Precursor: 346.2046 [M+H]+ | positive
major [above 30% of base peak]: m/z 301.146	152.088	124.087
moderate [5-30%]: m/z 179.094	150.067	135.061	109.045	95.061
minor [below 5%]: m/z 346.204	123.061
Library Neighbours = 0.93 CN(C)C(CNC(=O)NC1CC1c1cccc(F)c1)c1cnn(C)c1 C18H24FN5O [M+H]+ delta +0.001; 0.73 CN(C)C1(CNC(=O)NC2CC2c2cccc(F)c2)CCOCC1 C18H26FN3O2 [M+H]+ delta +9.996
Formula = C18H24FN5O
Neutral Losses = C2H7N (dimethylamine or ethylamine) to 301.146
Groups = tertiary amine; urea; benzene ring; pyrazole; aryl fluoride
Smiles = CN(C)C(CNC(=O)NC1CC1c1ccc(F)cc1)c1cnn(C)c1
Instrument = Bruker timsTOF Pro 2
Collision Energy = 20 eV
Ccs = 187.1
